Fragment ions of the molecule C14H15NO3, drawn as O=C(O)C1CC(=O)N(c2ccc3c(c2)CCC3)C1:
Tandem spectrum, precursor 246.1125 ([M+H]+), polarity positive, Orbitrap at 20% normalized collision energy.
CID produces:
tall (> 30 %): 246.1122 [C14H16NO3+] | medium (5–30 %): 146.0961 [C10H12N+] 228.0652 | short (≤ 5 %): 200.1064 [C13H14NO+] 228.1022 [C14H14NO2+]
